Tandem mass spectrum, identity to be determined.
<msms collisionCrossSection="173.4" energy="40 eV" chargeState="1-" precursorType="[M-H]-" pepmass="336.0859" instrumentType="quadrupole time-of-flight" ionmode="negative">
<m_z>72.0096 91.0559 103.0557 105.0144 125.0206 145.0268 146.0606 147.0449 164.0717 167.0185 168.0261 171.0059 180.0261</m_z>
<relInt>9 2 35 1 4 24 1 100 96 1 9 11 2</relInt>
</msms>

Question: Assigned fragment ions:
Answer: 171.0059 C8H2F3O-, 164.0717 C9H10NO2-, 147.0449 C9H7O2-, 145.0268 C7H4F3-, 103.0557 C8H7-
Question: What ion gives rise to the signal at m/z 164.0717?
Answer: C9H10NO2-
Question: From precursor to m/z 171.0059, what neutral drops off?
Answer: C9H11NO2
Question: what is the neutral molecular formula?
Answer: C17H14F3NO3
Question: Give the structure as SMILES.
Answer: N(C(=O)Cc1cc(F)c(F)cc1F)C(Cc1ccccc1)C(=O)O
